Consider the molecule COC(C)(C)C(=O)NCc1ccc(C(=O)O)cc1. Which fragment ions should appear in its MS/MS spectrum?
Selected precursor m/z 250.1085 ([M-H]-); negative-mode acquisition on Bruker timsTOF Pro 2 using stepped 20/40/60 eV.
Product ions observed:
mz,intensity,formula
84.046,143,C4H6NO-
116.071,248,C5H10NO2-
206.118,999,C12H16NO2-
250.109,373,C13H16NO4-
Ion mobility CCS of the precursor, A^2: 171.4
